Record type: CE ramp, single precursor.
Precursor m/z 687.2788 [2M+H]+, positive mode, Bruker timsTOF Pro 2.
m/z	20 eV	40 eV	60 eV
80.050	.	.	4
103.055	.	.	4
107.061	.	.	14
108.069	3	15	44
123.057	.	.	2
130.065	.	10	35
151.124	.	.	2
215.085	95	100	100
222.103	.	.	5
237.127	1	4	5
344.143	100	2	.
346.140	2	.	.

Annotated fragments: 215.085 C9H15N2O2S+; 130.065 C9H8N+; 108.069 C6H8N2+; 107.061 C6H7N2+. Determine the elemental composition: C18H21N3O2S. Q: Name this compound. N-(3-{[1-(3-cyanophenyl)ethyl]amino}phenyl)propane-1-sulfonamide. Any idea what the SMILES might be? CCCS(=O)(=O)Nc1cccc(NC(C)c2cccc(C#N)c2)c1.
